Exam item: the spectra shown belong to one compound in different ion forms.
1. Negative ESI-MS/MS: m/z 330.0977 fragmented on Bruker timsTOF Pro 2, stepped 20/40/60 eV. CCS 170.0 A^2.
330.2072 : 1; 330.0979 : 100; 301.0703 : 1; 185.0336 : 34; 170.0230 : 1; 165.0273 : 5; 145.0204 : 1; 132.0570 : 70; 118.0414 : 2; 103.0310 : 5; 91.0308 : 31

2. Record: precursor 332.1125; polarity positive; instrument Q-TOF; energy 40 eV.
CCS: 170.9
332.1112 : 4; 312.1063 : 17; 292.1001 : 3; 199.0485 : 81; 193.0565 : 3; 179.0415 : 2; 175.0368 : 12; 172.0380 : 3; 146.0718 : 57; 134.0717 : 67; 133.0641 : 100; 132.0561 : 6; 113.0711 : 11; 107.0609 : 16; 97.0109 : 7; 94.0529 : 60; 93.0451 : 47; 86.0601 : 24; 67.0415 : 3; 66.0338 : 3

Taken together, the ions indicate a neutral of 331.1050 from 330.0977 as [M-H]-; 331.1052 from 332.1125 as [M+H]+.
FORMULA	C16H12F3N5
FRAGMENTS	from the [M-H]- precursor, 185.0336 C8H4F3N2-, 165.0273 C8H3F2N2-, 132.0570 C7H6N3-, 103.0310 C6H3N2-
SMILES	N#Cc1cc(C(F)(F)F)ccc1NCCc1nnc2ccccn12
